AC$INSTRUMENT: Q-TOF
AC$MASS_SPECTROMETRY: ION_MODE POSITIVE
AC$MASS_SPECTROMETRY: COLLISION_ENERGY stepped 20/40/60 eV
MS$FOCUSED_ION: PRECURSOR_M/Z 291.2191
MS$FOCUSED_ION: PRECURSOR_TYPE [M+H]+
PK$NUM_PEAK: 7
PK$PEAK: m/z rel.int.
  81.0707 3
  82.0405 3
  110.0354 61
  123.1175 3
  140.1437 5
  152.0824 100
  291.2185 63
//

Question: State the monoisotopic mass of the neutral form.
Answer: 290.2107
Question: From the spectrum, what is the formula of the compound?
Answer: C16H26N4O
Question: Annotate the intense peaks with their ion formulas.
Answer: 152.0824 C7H10N3O+; 140.1437 C9H18N+; 110.0354 C4H4N3O+
Question: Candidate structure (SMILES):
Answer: CCCn1cc(NC(=O)N2CC3(CCC3)C2C(C)C)cn1
Question: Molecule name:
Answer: 1-(propan-2-yl)-N-(1-propyl-1H-pyrazol-4-yl)-2-azaspiro[3.3]heptane-2-carboxamide
